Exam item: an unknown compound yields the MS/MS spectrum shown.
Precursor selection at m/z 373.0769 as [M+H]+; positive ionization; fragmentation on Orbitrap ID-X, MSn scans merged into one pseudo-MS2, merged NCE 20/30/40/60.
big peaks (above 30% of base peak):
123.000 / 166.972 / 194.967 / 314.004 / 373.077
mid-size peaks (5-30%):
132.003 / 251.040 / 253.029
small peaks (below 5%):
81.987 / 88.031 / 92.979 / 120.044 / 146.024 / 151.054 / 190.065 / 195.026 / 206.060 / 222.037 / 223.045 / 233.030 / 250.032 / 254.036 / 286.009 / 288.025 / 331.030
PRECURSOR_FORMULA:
C19H18ClN2O2S+
Identify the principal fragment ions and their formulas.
314.004 C16H9ClNO2S+; 194.967 C9H4ClOS+; 166.972 C8H4ClS+
Which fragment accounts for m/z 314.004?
C16H9ClNO2S+
Which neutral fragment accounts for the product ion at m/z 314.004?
C3H9N
Molecular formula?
C19H17ClN2O2S
Give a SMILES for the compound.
CC(C)NC(=O)c1cccc(NC(=O)c2sc3ccccc3c2Cl)c1
